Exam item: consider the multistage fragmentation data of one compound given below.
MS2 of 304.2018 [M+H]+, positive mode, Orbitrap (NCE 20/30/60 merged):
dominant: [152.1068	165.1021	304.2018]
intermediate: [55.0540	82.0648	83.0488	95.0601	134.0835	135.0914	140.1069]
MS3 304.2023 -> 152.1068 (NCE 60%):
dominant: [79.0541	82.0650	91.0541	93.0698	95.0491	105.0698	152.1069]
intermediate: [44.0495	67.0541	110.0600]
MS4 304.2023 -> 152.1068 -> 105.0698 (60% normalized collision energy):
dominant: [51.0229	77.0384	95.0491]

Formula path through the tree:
C17H26N3O2+ -(C8H12N2O)-> C9H14NO+ -(CH5NO)-> C8H9+
formula: C17H25N3O2
smiles: Cn1nccc1C1OCCC1CN1CC2CC3CC2C1C3O
